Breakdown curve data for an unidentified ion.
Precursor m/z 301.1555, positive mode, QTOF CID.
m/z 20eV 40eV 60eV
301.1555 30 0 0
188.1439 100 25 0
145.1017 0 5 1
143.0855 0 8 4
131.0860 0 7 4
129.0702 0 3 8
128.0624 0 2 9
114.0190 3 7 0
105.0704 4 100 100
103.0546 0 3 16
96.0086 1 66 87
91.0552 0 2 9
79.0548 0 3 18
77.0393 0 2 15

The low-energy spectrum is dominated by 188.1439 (C13H18N+), the high-energy spectrum by 105.0704 (C8H9+).
Adduct	[M+H]+
Fragments	188.1439 C13H18N+, 105.0704 C8H9+, 103.0546 C8H7+, 96.0086 C4H2NO2+, 79.0548 C6H7+, 77.0393 C6H5+
Formula	C17H20N2O3
Smiles	c1(C(=O)O)coc(CN2CCCCC2c2ccc(C)cc2)n1
Name	2-{[2-(4-methylphenyl)piperidin-1-yl]methyl}-1,3-oxazole-4-carboxylic acid
